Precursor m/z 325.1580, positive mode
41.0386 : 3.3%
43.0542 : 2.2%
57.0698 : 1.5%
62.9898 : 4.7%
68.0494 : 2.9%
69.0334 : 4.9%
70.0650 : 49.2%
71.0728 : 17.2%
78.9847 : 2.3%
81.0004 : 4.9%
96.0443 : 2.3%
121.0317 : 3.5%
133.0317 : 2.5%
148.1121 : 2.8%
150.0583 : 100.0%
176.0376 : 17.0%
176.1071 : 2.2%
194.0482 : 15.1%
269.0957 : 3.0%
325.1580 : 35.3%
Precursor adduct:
[M+H]+
Candidate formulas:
C16H24N2O3S (-0.1 ppm), C16H21F5O (-1.6 ppm), C19H20F4 (+1.9 ppm), C17H17FN6 (+2.6 ppm); 19 CHNOPSFCl formulas within 5 ppm
Which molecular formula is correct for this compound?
C16H24N2O3S
Which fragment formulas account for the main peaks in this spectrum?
176.0376 C6H10NO3S+, 150.0583 C5H12NO2S+, 81.0004 CH5O2S+, 71.0728 C4H9N+, 70.0650 C4H8N+
Product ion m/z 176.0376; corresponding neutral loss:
C10H15N
Please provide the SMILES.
CC(C)(C)c1ccc(NC(=O)N2CCC(S(C)(=O)=O)C2)cc1
MS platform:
Orbitrap ID-X, MSn scans merged into one pseudo-MS2
CE:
merged NCE 20/30/40/60
